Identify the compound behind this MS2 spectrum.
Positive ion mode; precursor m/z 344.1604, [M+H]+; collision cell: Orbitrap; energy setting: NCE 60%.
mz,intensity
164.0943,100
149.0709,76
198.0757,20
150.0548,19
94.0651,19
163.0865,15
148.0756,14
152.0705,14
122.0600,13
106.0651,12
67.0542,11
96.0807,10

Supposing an [M+H]+ ion, M works out to 344.1604 - 1.0073 = 343.1531 Da.
5 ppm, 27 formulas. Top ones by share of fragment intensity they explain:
C18H21N3O4 -0.2 ppm, 100%
C11H21N9O2S -2.2 ppm, 94%
C13H22ClN7O2 +2.3 ppm, 94%
C12H22N7O3P +2.8 ppm, 94%
C15H22FN3O5 -3.6 ppm, 100%
Tie-break: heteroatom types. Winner C18H21N3O4 (-0.2 ppm, RDBE 10); runner-up C15H22FN3O5 needs more element kinds.
Interpretation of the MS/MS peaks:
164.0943 C9H12N2O+, loss of C9H10NO3
163.0865 C9H11N2O+, loss of C9H11NO3
150.0548 C8H8NO2+, loss of C10H14N2O2
149.0709 C8H9N2O+, loss of C10H13NO3
94.0651 C6H8N+, loss of C12H14N2O4
Everything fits CN1CCOc2ccc(NC(=O)c3coc(C4CCOCC4)n3)cc21, a C18H21N3O4 molecule.
